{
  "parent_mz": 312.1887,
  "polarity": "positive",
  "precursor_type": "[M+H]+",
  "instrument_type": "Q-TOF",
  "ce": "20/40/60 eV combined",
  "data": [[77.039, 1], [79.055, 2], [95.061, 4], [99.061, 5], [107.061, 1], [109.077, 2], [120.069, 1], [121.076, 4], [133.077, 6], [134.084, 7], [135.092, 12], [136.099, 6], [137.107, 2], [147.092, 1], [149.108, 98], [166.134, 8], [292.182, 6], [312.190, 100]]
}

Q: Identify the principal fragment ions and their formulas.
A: 292.182 C16H23FN3O+; 166.134 C9H16N3+; 149.108 C9H13N2+; 136.099 C8H12N2+; 135.092 C8H11N2+; 134.084 C8H10N2+; 133.077 C8H9N2+; 99.061 C6H8F+
Q: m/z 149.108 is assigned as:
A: C9H13N2+
Q: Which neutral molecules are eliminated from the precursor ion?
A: FH (hydrogen fluoride) to 292.182
Q: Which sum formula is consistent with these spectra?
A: C16H23F2N3O
Q: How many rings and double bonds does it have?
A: 6
Q: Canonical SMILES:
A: Cc1cn2c(n1)C(CNC(=O)C1CCCC(F)(F)C1)CCC2
